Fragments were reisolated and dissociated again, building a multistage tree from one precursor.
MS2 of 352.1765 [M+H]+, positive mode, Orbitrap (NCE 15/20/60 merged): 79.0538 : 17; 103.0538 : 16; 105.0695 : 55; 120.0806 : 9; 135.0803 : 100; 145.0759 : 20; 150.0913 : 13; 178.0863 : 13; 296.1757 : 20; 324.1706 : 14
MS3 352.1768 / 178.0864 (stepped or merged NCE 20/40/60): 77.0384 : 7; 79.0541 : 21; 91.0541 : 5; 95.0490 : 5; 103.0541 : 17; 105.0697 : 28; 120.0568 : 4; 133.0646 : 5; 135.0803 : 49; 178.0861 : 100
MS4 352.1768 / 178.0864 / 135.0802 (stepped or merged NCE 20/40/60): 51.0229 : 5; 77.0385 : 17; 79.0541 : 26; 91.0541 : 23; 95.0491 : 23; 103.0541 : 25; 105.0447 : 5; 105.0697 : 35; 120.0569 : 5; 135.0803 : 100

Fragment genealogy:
C19H22N5O2+, minus C9H10N4 gives C10H12NO2+, minus CHNO gives C9H11O+
Question: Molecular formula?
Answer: C19H21N5O2
Question: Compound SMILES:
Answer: c1ccccc1CC(C(=O)NCCc1ccc(OC)cc1)n1cnnn1
